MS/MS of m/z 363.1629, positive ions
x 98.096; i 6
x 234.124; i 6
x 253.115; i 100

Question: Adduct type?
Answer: [M+H]+
Question: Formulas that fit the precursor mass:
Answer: C18H20F2N4O2 (+0.5 ppm), C15H29F3O2S2 (-1.3 ppm), C12H26Cl2F2N6 (-2.2 ppm); 39 CHNOPSFCl formulas within 5 ppm
Question: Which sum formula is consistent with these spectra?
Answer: C18H20F2N4O2
Question: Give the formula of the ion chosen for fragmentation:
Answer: C18H21F2N4O2+
Question: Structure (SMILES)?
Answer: c1nc(OCC2CCCN(C(=O)Nc3c(F)cccc3F)C2)ncc1C
Question: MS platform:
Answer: Orbitrap ID-X
Question: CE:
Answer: NCE 20%
